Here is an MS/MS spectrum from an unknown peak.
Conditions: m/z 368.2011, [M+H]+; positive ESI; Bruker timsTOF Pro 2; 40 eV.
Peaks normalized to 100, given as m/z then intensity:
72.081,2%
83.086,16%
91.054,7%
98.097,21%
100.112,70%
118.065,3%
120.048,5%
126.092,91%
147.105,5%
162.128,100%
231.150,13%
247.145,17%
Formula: C18H29N3O3S
Name: N-{[4-(diethylsulfamoyl)phenyl]methyl}azepane-1-carboxamide
Smiles: C1CCCN(C(=O)NCc2ccc(S(=O)(=O)N(CC)CC)cc2)CC1
